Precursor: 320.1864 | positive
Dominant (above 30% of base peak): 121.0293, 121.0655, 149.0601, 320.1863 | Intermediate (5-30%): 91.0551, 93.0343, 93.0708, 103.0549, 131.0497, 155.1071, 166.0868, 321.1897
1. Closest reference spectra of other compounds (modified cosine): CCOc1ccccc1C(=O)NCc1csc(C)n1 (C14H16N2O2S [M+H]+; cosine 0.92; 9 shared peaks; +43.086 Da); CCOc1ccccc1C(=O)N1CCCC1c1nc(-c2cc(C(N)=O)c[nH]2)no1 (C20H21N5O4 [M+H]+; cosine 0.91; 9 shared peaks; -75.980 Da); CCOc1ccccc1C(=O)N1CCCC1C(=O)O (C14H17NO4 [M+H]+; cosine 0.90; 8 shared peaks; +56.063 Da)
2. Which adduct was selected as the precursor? [M+H]+
3. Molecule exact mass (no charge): 319.1784
4. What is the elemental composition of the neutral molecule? C18H25NO4
5. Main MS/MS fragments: 166.0868 C9H12NO2+, 155.1071 C9H15O2+, 149.0601 C9H9O2+, 131.0497 C9H7O+, 121.0655 C8H9O+, 121.0293 C7H5O2+, 93.0343 C6H5O+, 91.0551 C7H7+
6. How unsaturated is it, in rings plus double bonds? 7
7. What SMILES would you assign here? OCC12CCCC(CNC(=O)c3ccccc3OCC)(C1)OC2
8. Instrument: Bruker timsTOF Pro 2
9. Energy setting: 20/40/60 eV combined
10. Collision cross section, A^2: 175.2
